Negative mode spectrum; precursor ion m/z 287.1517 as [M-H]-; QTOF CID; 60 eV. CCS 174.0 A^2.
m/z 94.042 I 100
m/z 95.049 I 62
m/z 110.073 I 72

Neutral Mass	288.1586
Candidate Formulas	C7H22ClFN8O (+0.2 ppm), C8H20N10S (-1.2 ppm), C15H20N4O2 (+1.2 ppm), C13H25N2O3P (-4.5 ppm); 15 CHNOPSFCl formulas within 10 ppm
Formula	C15H20N4O2
Name	2-hydroxy-3-methyl-N-{2-[3-(propan-2-yl)-4H-1,2,4-triazol-4-yl]ethyl}benzamide
Smiles	c1(C)cccc(C(=O)NCCn2cnnc2C(C)C)c1O
